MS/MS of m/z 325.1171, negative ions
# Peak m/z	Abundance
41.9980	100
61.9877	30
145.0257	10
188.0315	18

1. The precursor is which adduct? [M-H]-
2. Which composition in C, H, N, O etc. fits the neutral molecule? C16H17F3N2O2
3. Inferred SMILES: Cn1cccc1C(O)CCNC(=O)c1cccc(C(F)(F)F)c1
4. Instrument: Orbitrap ID-X
5. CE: NCE 60%
